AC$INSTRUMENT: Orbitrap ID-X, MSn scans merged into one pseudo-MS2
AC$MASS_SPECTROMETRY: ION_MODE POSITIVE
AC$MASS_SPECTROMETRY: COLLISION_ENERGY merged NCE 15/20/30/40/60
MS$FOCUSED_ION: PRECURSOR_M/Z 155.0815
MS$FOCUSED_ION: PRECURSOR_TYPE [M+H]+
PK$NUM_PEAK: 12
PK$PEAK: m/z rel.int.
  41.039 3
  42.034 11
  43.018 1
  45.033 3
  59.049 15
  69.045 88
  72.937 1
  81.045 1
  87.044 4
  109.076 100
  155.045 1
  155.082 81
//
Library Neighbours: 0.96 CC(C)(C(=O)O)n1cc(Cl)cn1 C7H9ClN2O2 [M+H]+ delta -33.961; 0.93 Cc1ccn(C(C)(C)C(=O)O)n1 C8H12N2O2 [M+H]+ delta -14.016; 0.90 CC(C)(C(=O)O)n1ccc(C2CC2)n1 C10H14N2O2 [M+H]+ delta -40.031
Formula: C7H10N2O2
Fragments: 109.076 C6H9N2+; 69.045 C3H5N2+; 59.049 C3H7O+
Smiles: CC(C)(C(=O)O)n1cccn1
